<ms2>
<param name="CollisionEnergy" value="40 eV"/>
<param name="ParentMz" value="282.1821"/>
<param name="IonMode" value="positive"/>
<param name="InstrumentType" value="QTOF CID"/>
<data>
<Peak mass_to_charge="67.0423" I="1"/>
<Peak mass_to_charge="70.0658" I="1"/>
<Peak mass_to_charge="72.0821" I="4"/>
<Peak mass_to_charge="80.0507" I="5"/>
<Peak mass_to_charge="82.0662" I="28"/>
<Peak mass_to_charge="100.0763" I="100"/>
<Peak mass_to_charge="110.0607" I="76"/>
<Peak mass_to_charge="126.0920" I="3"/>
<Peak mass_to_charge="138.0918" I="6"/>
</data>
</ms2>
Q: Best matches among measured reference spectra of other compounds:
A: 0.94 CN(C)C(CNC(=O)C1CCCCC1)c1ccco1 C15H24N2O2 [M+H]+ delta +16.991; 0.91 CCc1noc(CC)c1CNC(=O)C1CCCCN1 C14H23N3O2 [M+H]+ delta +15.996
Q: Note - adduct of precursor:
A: [M+H]+
Q: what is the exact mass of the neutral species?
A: 281.1739
Q: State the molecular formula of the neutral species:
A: C14H23N3O3
Q: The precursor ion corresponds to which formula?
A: C14H24N3O3+
Q: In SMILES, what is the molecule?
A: C1CNC(C(=O)NCc2c(CC)noc2CC)C(C)O1
Q: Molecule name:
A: (2R,3S)-N-[(3,5-diethyl-1,2-oxazol-4-yl)methyl]-2-methylmorpholine-3-carboxamide
